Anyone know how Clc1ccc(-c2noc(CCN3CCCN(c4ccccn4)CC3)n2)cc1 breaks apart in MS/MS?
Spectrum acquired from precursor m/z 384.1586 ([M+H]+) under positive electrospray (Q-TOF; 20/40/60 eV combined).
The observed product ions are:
strong (>30%): 384.159 [C20H23ClN5O+] 190.135 147.093
medium (5-30%): 145.077 135.093 121.077 [C7H9N2+] 107.062
weak (<5%): 78.035 [C5H4N+]
Ion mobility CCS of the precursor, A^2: 184.2
